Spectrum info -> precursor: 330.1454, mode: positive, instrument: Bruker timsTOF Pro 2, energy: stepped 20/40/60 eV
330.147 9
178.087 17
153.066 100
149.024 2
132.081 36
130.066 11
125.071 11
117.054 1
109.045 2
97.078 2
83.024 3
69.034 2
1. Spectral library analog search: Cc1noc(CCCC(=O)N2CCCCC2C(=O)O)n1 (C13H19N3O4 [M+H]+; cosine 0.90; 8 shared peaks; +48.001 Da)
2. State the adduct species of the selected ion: [M+H]+
3. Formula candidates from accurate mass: C17H19N3O4 (+1.7 ppm), C14H26ClF2NOS (-3.2 ppm), C16H24ClNO4 (-3.8 ppm), C17H22ClF2NO (+7.1 ppm), C12H17F2N7O2 (-9.3 ppm); 46 CHNOPSFCl formulas within 10 ppm
4. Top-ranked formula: C17H19N3O4
5. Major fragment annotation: 178.087 C10H12NO2+, 153.066 C7H9N2O2+, 132.081 C9H10N+
6. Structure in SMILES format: Cc1noc(CCCC(=O)N2Cc3ccccc3CC2C(=O)O)n1
